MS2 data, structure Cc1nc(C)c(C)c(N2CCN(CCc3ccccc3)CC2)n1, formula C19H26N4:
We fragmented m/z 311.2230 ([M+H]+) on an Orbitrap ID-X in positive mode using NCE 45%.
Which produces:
84.0681; 0.04 | 105.0698; 0.12 | 121.0761; 0.02 | 123.0916; 0.36 | 137.1073; 0.04 | 150.1026; 0.04 | 164.1182; 1.00 | 178.1340; 0.02 | 189.1386; 0.05 | 190.1339; 0.03 | 192.1498; 0.03 | 205.1449; 0.12 | 311.2231; 0.55
